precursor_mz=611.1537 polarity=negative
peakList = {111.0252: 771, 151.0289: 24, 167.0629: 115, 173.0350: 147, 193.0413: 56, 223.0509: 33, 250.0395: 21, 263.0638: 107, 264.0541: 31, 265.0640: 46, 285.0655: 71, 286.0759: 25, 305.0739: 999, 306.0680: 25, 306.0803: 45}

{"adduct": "[2M-H]-", "neutral_mass": "306.0816", "formula": "C15H12F2N2O3", "precursor_ion": "C30H23F4N4O6-", "fragments": "305.0739 C15H11F2N2O3-; 167.0629 C8H8FN2O-; 111.0252 C6H4FO-", "smiles": "CC(=O)Nc1cc(NC(=O)c2ccc(O)cc2F)ccc1F", "instrument": "Bruker timsTOF Pro 2", "collision_energy": "60 eV", "ccs": "265.4"}
